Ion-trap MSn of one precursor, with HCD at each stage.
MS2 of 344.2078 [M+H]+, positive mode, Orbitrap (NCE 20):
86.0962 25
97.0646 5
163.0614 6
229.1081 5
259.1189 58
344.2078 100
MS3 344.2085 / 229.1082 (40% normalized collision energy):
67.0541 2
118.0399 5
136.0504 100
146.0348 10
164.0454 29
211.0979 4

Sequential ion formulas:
C18H26N5O2+, minus C6H13NO gives C12H13N4O+
FORMULA	C18H25N5O2
SMILES	O=C(NCC1(N2CCCCC2)CCOCC1)c1ccc2[nH]cnc2n1
